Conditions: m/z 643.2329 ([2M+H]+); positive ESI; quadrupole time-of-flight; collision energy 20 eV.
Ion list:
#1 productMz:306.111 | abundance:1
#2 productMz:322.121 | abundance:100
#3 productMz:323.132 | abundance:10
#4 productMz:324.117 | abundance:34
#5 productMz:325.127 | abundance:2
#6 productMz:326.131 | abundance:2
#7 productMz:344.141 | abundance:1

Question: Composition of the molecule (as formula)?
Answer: C17H20ClNO3
Question: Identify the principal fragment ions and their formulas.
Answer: 322.121 C17H21ClNO3+
